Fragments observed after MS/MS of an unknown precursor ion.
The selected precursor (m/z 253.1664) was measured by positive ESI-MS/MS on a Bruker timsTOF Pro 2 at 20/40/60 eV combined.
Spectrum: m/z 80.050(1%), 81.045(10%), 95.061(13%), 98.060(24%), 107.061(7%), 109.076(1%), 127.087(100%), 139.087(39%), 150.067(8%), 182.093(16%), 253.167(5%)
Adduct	[M+H]+
Formula	C12H20N4O2
Groups	methoxy, urea, pyrrolidine, pyrazole
Smiles	COCCn1cc(CNC(=O)N2CCCC2)cn1
